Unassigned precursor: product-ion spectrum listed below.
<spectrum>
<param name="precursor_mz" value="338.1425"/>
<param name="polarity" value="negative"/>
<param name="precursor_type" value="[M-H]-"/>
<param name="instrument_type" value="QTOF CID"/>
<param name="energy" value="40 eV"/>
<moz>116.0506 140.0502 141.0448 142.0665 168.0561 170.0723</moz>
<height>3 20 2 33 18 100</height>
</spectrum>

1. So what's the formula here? C18H18FN5O
2. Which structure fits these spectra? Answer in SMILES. Cc1cccnc1CNC(=O)Nc1ccnn1Cc1ccccc1F
